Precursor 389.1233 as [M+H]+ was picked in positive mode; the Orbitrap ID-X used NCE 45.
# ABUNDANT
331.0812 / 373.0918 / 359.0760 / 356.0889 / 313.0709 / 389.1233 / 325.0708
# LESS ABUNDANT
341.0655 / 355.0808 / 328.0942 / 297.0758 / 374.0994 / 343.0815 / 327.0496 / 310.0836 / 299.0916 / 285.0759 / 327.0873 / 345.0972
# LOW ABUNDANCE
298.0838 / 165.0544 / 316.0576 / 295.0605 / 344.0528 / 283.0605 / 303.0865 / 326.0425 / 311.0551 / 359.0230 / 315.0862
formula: C20H20O8
smiles: COc1ccc(-c2oc3cc(OC)c(OC)c(O)c3c(=O)c2OC)cc1OC
name: Artemetin
reported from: Artemisia annua, Achillea collina and others
